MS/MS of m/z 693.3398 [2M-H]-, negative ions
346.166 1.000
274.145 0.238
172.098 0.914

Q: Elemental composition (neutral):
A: C19H25NO5
Q: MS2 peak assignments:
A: 346.166 C19H24NO5-; 274.145 C16H20NO3-; 172.098 C8H14NO3-
Q: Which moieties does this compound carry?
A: carboxylic acid, amide, benzene ring
Q: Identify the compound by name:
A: 3-[2-(3,4-dihydro-2H-1-benzopyran-4-yl)-N-(oxan-4-yl)acetamido]propanoic acid
Q: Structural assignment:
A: O=C(O)CCN(C(=O)CC1CCOc2ccccc21)C1CCOCC1
Q: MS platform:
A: Bruker timsTOF Pro 2
Q: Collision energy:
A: 40 eV
Q: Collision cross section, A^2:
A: 263.1
